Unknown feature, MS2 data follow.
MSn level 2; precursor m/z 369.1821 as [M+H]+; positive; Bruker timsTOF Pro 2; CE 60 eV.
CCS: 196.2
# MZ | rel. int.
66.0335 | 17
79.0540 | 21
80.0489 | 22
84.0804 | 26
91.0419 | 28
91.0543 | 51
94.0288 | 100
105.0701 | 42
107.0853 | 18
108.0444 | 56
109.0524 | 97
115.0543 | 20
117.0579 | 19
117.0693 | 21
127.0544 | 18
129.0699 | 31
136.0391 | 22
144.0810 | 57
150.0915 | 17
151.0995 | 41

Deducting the [M+H]+ adduct from the precursor gives 369.1821 - 1.0073 = 368.1748 Da.
Formula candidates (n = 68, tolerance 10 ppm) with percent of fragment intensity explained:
C18H25FN2O5 +0.2 ppm, 100%
C14H24N8O2S +1.4 ppm, 100%
C21H24N2O4 +3.3 ppm, 100%
Equal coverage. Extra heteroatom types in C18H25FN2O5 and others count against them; C21H24N2O4 stands (+3.3 ppm, RDBE 11).
Product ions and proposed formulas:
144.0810 C10H10N+, loss of C11H15NO4
109.0524 C6H7NO+, loss of C15H18NO3
108.0444 C6H6NO+, loss of C15H19NO3
94.0288 C5H4NO+, loss of C16H21NO3
91.0543 C7H7+, loss of C14H18N2O4; benzyl/tropylium
The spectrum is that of (3S,4R)-1-[2-hydroxy-6-(2-methylpropyl)pyridine-4-carbonyl]-4-phenylpyrrolidine-3-carboxylic acid, C21H24N2O4, SMILES CC(C)Cc1cc(C(=O)N2CC(C(=O)O)C(c3ccccc3)C2)cc(O)n1.
